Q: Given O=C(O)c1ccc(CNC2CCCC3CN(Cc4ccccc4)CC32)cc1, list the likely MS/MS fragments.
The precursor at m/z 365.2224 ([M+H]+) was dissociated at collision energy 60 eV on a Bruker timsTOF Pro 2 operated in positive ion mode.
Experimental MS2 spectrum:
strong (>30%): 91.0544
medium (5-30%): 135.0444 107.0493 95.0861
weak (<5%): 67.0550 65.0391
CCS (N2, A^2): 188.0
